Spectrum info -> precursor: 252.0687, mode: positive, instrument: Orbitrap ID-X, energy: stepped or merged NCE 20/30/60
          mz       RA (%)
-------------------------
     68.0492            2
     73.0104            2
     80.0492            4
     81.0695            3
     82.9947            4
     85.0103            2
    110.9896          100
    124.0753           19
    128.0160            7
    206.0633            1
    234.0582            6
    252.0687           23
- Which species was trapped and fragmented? [M+H]+
- Formulas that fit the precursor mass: C10H15F2NS2 (+0.1 ppm), C12H13NO3S (-0.8 ppm), C6H12F3NO6 (-1.0 ppm), C6H14N5O2PS (+3.4 ppm), C9H11F2NO5 (+3.6 ppm); 10 CHNOPSFCl formulas within 5 ppm
- Deduce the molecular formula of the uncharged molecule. C12H13NO3S
- Major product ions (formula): 234.0582 C12H12NO2S+, 128.0160 C5H6NOS+, 124.0753 C7H10NO+, 110.9896 C5H3OS+, 80.0492 C5H6N+
- What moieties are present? carboxylic acid; amide; pyrrolidine; thiophene
- Propose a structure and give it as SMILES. O=C(O)C1CC2CCC1N2C(=O)c1ccsc1
